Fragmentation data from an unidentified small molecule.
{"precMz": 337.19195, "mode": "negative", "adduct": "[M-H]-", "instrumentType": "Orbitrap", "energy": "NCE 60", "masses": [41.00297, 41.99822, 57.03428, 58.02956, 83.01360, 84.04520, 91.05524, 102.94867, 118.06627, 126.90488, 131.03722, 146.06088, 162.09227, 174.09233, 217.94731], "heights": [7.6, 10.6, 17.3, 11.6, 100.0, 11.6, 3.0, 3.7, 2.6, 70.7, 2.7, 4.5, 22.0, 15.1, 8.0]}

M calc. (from [M-H]-): 337.19195 + 1.0073 = 338.1992 Da
Entry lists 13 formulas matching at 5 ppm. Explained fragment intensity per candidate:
C21H26N2O2 -0.6 ppm, 72%
C12H28FN6O2P -0.9 ppm, 62%
C18H27FN2O3 -4.0 ppm, 72%
Fragment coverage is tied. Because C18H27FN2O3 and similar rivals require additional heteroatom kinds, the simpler C21H26N2O2 is chosen (-0.6 ppm; RDBE 10).
Top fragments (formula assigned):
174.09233 C11H12NO-, loss of C10H13NO
162.09227 C10H12NO-, loss of C11H13NO
84.04520 C4H6NO-, loss of C17H19NO
58.02956 C2H4NO-, loss of C19H21NO
57.03428 C3H5O-, loss of C18H20N2O
Output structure c1cccc(C(C)NC(=O)CCCC(=O)NC(C)c2ccccc2)c1, formula C21H26N2O2.
